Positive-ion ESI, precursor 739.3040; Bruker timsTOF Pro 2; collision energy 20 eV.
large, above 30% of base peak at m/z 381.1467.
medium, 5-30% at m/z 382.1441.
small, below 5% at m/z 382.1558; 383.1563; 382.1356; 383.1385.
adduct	[2M+Na]+
formula	C16H26N2O5S
precursor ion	C32H52N4NaO10S2+
